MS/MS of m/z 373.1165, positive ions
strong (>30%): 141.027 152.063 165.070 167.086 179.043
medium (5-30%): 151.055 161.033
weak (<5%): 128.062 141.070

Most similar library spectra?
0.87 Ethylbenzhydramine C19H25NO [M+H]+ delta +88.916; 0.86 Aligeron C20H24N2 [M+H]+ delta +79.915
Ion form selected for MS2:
[M+H]+
Anyone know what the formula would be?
C20H15F3N2O2
Which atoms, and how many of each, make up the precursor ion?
C20H16F3N2O2+
Interpreted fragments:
179.043 C6H6F3N2O+, 161.033 C6H4F3N2+
Moieties:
amide; benzene ring; pyridine; trifluoromethyl
Translate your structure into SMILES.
O=C(Nc1cc(C(F)(F)F)c[nH]c1=O)C(c1ccccc1)c1ccccc1
MS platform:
Bruker timsTOF Pro 2
Energy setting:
60 eV
Collision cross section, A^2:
185.2
